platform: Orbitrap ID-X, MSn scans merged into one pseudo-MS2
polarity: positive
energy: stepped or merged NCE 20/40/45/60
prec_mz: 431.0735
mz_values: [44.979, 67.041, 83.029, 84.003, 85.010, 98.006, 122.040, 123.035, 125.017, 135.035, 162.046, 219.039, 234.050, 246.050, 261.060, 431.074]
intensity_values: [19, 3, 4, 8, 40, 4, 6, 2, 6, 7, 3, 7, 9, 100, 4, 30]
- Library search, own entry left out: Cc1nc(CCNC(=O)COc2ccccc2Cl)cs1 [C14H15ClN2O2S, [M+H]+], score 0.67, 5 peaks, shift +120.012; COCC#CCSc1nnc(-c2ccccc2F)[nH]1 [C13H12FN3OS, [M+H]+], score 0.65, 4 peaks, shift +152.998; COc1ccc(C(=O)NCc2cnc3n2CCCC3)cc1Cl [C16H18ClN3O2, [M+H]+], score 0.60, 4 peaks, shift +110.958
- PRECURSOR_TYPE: [M+H]+
- Neutral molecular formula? C20H16ClFN4O2S
- Main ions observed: 261.060 C12H10FN4S+; 246.050 C12H9FN3S+; 234.050 C11H9FN3S+; 67.041 C4H5N+
- Structure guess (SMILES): c1cc(F)ccc1-c1nc2scc(CCNC(=O)COc3ccc(Cl)cc3)n2n1
